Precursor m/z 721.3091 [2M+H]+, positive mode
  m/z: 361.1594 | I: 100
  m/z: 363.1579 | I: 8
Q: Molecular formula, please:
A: C19H24N2O3S
Q: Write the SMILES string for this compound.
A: COc1ccccc1N(C)C(=O)c1sc(NC(=O)C(C)(C)C)cc1C
Q: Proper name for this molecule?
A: 5-(2,2-dimethylpropanamido)-N-(2-methoxyphenyl)-N,3-dimethylthiophene-2-carboxamide
Q: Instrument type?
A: Bruker timsTOF Pro 2
Q: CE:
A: 20 eV
Q: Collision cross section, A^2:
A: 262.2
